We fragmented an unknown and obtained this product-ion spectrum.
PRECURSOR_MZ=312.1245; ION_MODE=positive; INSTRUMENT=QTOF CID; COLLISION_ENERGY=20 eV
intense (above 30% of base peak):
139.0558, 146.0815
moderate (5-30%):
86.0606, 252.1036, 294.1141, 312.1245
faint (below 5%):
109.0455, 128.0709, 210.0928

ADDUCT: [M+H]+
FORMULA: C15H18FNO5
SMILES: COc1ccc(F)cc1CC(=O)N1CCOCC1CC(=O)O
